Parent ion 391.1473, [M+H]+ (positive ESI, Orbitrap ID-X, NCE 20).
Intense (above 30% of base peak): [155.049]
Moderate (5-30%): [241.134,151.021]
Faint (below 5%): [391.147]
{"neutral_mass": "390.1402", "precursor_ion": "C23H23N2O2S+", "fragments": "241.134 C15H17N2O+, 155.049 C11H7O+, 151.021 C8H7OS+", "formula": "C23H22N2O2S", "rdbe": "14", "groups": "amide, benzene ring, piperazine, thiophene", "smiles": "O=C(c1cccc2ccccc12)N1CCN(C(=O)C2CC2c2cccs2)CC1"}
